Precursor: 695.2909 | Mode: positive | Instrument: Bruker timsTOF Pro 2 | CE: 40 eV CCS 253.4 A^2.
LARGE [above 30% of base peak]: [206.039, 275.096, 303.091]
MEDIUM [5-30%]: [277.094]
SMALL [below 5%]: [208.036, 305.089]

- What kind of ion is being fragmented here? [2M+H]+
- Suggest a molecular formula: C16H21N5O2S
- Structure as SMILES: CCc1csc(-n2cc(C(=O)N3CCCC3C(=O)N(C)C)cn2)n1
